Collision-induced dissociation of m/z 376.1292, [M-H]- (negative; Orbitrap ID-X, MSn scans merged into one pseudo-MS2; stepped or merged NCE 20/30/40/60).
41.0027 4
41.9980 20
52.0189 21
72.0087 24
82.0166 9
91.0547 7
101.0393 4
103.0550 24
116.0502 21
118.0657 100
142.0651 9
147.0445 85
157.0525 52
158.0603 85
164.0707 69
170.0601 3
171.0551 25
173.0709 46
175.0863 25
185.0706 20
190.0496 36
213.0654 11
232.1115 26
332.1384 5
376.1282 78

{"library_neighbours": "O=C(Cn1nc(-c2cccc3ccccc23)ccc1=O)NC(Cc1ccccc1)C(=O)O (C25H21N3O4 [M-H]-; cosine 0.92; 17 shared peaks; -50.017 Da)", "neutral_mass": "377.1376", "formula": "C21H19N3O4", "precursor_ion": "C21H18N3O4-", "fragments": "190.0496 C10H8NO3-, 173.0709 C10H9N2O-, 171.0551 C10H7N2O-, 164.0707 C9H10NO2-, 158.0603 C10H8NO-, 157.0525 C10H7NO-, 147.0445 C9H7O2-, 118.0657 C8H8N-", "diagnostic_ions": "41.9980 = cyanate", "smiles": "O=C(Cn1nc(-c2ccccc2)ccc1=O)NC(Cc1ccccc1)C(=O)O"}
